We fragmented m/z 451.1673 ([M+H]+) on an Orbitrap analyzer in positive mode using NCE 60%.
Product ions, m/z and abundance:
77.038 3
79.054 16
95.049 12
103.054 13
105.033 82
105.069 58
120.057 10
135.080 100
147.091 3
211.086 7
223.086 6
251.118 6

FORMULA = C25H26N2O4S
SMILES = COc1ccc(CCS(=O)(=O)Nc2ccc3c(c2)N(C(=O)c2ccccc2)CCC3)cc1
